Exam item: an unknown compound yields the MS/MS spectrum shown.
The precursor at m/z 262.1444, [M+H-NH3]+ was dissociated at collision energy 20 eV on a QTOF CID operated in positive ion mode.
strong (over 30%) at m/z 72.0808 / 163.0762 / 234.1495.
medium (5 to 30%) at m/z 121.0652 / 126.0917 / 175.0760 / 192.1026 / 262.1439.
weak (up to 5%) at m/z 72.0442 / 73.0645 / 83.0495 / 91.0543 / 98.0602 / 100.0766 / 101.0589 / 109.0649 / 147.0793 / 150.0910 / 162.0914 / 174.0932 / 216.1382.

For [M+H-NH3]+ the neutral molecule weighs 262.1444 + 16.0193 = 278.1637.
Exam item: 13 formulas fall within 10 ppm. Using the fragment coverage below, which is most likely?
C15H22N2O3 +2.3 ppm, 99%
C9H23N6O2P +6.0 ppm, 100%
C8H19FN8O2 +7.8 ppm, 100%
Tie-break: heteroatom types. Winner C15H22N2O3 (+2.3 ppm, RDBE 6); runner-up C9H23N6O2P needs more element kinds.
With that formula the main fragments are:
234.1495 C14H20NO2+, loss of carbon monoxide (CO)
216.1382 C14H18NO+, loss of CH2O2
192.1026 C11H14NO2+, loss of C4H6O
175.0760 C11H11O2+, loss of C4H9NO
163.0762 C10H11O2+, loss of C5H9NO
162.0914 C10H12NO+, loss of C5H8O2
126.0917 C7H12NO+, loss of C8H8O2
121.0652 C8H9O+, loss of C7H11NO2
72.0808 C4H10N+, loss of C11H10O3
Substructure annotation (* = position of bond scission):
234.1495 *C(C)(C)CNC(=O)CCOc1cccc(C)c1
192.1026 *CNC(=O)CCOc1cccc(C)c1
163.0762 *C(=O)CCOc1cccc(C)c1
126.0917 *CCC(=O)NCC(*)(C)C
Formula C15H22N2O3 - structure O(CCC(=O)NCC(C)(C)C(N)=O)c1cccc(C)c1.
